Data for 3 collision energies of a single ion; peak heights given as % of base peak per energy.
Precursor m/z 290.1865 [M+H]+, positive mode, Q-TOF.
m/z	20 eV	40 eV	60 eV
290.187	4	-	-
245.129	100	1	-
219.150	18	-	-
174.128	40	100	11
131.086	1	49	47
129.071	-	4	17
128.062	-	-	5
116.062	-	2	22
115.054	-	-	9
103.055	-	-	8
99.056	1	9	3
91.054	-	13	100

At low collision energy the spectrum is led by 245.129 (C14H17N2O2+); at high energy, 91.054 (C7H7+) takes over.
1. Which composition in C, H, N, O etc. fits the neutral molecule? C16H23N3O2
2. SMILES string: O=C(NC(=O)NCC)C(C)N1CCC(c2ccccc2)C1
